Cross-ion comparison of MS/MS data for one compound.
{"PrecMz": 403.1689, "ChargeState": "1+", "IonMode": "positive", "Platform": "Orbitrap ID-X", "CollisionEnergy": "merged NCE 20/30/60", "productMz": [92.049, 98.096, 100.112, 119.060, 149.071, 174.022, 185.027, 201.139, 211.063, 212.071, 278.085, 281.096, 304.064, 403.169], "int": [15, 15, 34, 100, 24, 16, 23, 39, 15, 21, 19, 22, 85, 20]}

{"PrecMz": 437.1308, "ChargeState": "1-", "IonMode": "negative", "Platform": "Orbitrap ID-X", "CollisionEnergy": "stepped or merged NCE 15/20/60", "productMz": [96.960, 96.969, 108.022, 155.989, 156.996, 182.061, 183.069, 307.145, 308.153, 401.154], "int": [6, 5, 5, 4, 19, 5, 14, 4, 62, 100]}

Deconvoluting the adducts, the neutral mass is 402.1616 from 403.1689 as [M+H]+, 402.1614 from 437.1308 as [M+Cl]-.
- MolecularFormula: C21H26N2O4S
- Which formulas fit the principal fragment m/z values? from the [M+Cl]- precursor, 401.154 C21H25N2O4S-, 156.996 C6H5O3S-, 96.960 HO4S-
- In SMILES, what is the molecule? CCOc1ccc(S(=O)(=O)Nc2ccccc2C(=O)NC2CCCCC2)cc1
